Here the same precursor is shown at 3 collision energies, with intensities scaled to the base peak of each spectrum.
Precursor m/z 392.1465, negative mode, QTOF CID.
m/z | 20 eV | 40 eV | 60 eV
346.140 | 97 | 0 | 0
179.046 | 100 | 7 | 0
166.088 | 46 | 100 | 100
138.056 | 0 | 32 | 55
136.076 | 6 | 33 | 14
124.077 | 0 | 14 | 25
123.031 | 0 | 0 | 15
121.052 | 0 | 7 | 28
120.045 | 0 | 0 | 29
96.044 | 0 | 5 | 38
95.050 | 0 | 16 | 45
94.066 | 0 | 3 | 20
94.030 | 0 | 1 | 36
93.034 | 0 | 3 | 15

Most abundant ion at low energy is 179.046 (C8H7N2O3-); at high energy it is 166.088 (C9H12NO2-).
adduct: [M+HCOO]-
formula: C17H21N3O5
smiles: Cc1ccc(C2COCCN2C(=O)NCCNC(=O)c2ccco2)o1
